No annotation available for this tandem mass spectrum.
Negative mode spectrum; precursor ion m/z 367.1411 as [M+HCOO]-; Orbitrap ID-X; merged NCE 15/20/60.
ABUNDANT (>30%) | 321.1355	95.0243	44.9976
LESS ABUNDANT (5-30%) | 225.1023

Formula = C18H18N4O2
Smiles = O=C(Cc1c[nH]c2ccccc12)N1CCC(Oc2cnccn2)C1
